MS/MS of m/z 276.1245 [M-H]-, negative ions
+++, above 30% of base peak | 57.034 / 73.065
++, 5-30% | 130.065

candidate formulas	C8H19N7O2S (-1.1 ppm), C15H19NO4 (+1.3 ppm), C13H21F2NOS (+2.1 ppm), C12H20FNO5 (-2.8 ppm), C8H16F5N5 (-2.9 ppm); 7 CHNOPSFCl formulas within 5 ppm
formula	C15H19NO4
precursor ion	C15H18NO4-
fragments	73.065 C4H9O-; 57.034 C3H5O-
smiles	CC(C)(C)OC(=O)N1CCc2ccccc2C1C(=O)O
instrument	Orbitrap ID-X
collision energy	60% (normalized)
